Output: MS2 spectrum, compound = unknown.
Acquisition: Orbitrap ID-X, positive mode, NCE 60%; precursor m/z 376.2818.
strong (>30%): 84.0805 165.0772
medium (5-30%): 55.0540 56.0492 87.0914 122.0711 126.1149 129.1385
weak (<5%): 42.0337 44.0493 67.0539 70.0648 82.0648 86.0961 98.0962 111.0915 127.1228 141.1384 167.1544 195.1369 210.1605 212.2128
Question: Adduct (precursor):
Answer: [M+H]+
Question: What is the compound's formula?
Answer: C19H33N7O
Question: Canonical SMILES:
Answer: CC(C)N1CCN(C2CCN(C(=O)NC3CCc4ncnn4C3)CC2)CC1
